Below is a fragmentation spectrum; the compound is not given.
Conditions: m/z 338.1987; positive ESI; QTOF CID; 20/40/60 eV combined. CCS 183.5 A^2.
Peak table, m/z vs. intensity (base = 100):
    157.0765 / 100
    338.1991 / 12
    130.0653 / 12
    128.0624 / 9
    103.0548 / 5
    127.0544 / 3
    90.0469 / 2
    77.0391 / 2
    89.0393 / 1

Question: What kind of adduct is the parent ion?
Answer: [M+H]+
Question: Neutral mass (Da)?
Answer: 337.1903
Question: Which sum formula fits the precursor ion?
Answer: C19H24N5O+
Question: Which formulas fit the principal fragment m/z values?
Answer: 157.0765 C10H9N2+; 130.0653 C9H8N+; 128.0624 C10H8+; 127.0544 C10H7+; 103.0548 C8H7+
Question: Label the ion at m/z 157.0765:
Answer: C10H9N2+
Question: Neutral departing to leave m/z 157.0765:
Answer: C9H15N3O
Question: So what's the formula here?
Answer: C19H23N5O
Question: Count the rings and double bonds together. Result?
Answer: 11
Question: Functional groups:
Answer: tertiary amine; benzene ring; morpholine; pyrazole
Question: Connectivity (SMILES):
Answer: Cc1cnn(CC2CN(Cc3ccc(-n4cccn4)cc3)CCO2)c1
Question: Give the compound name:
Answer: 2-[(4-methyl-1H-pyrazol-1-yl)methyl]-4-{[4-(1H-pyrazol-1-yl)phenyl]methyl}morpholine
